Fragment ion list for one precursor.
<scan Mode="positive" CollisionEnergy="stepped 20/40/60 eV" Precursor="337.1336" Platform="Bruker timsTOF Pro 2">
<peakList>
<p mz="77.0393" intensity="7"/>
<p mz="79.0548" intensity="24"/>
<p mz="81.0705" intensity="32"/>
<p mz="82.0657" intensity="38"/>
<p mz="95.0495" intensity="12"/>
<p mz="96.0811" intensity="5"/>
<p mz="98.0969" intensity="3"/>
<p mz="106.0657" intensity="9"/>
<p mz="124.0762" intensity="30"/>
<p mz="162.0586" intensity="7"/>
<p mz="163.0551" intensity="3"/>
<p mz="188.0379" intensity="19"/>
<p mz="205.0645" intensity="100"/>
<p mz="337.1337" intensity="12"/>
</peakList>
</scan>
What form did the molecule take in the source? [M+H]+. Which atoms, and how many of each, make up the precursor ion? C15H21N4O3S+. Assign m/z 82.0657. C5H8N+. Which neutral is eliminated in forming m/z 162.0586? C9H9N3O. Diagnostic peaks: 77.0393 = phenyl. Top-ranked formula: C15H20N4O3S. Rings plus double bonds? 8. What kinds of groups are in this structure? sulfonamide; benzene ring; piperidine. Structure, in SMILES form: Cc1ccc(-c2noc(N3CCC(CS(N)(=O)=O)CC3)n2)cc1.
